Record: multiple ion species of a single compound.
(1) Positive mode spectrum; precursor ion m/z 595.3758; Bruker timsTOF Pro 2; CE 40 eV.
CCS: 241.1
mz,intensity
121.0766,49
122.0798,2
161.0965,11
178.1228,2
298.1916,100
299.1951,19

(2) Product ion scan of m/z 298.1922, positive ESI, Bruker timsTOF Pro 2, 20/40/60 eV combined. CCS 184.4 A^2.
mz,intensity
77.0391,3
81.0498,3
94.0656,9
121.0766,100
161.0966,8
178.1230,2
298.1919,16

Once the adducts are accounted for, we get 297.1843 from 595.3758 as [2M+H]+, 297.1849 from 298.1922 as [M+H]+.
formula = C18H23N3O
fragments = from the [M+H]+ precursor, 161.0966 C11H13O+, 121.0766 C7H9N2+, 94.0656 C6H8N+, 77.0391 C6H5+
smiles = c1n[nH]c2c1CCC(NC(=O)c1cccc(C(C)(C)C)c1)C2
